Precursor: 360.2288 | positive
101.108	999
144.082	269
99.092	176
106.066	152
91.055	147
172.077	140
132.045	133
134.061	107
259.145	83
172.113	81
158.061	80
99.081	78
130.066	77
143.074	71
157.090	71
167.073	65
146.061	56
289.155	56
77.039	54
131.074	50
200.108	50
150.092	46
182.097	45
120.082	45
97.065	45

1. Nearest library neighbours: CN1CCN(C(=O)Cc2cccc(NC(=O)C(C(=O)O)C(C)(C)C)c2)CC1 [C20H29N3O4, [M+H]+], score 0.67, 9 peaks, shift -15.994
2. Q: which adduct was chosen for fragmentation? [M+H]+
3. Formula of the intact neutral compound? C20H29N3O3
4. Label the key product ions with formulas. 144.082 C10H10N+, 106.066 C7H8N+, 101.108 C5H13N2+, 99.092 C5H11N2+, 91.055 C7H7+
5. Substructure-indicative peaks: 91.055 = benzyl/tropylium
6. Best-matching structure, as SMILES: COCC1(C(=O)Nc2cccc(CC(=O)N3CCN(C)CC3)c2)CCC1
7. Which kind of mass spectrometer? Bruker timsTOF Pro 2
8. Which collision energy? 60 eV
9. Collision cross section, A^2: 185.0
